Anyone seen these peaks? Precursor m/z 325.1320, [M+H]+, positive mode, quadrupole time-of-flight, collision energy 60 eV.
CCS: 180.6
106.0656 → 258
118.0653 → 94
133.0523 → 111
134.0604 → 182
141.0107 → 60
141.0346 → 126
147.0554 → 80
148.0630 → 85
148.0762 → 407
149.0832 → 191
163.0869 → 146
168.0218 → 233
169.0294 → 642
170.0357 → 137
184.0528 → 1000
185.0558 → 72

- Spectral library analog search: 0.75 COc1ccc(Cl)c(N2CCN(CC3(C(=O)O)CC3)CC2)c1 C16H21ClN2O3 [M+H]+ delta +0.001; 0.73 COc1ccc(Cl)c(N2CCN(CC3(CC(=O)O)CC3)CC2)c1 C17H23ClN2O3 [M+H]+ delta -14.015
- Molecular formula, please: C16H21ClN2O3
- 2D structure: N1(CC2CC2C(=O)O)CCN(c2cc(OC)ccc2Cl)CC1
